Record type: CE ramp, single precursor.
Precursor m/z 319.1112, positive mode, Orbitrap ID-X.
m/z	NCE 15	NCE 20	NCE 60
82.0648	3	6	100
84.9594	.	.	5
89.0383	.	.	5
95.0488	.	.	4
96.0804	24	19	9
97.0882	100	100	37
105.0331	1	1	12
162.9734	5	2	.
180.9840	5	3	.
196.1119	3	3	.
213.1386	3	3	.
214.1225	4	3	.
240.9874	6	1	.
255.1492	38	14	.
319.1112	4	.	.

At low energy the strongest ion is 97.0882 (C6H11N+), but at high energy 82.0648 (C5H8N+) outgrows it.
adduct	[M+H]+
formula	C16H18N2O3S
smiles	Cc1nc(S(=O)(=O)N2CCCC3CC32)c(-c2ccccc2)o1
